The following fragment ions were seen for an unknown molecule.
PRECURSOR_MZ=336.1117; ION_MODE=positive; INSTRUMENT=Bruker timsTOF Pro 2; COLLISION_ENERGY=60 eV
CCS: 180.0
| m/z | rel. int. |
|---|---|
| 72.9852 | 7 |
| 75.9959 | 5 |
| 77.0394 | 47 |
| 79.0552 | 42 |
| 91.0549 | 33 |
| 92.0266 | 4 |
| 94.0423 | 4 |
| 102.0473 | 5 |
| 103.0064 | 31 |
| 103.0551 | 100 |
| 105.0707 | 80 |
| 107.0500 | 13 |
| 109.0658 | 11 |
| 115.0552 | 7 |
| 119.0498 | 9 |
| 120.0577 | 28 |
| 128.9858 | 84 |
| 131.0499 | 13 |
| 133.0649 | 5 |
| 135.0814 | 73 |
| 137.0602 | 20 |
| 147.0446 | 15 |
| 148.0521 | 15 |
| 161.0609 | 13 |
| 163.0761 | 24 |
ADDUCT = [M+H]+
NEUTRAL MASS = 335.1037
FRAGMENTS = 135.0814 C9H11O+, 128.9858 C4H2ClN2O+, 105.0707 C8H9+, 103.0551 C8H7+, 77.0394 C6H5+
DIAGNOSTIC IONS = 107.0500 = hydroxybenzyl, 91.0549 = benzyl/tropylium, 77.0394 = phenyl
FORMULA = C16H18ClN3O3
SMILES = Clc1cnn(CC)c1C(=O)NC1COc2cc(OC)ccc2C1
